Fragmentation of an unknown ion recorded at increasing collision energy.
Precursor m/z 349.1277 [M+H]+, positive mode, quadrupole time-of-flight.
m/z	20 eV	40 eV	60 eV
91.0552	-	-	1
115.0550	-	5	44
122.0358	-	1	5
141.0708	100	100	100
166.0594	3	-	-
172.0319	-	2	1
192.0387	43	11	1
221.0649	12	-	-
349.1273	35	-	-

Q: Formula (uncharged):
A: C17H15F3N4O
Q: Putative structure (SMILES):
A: O=C(NCc1ccc2ccccc2c1)Nc1cnn(CC(F)(F)F)c1
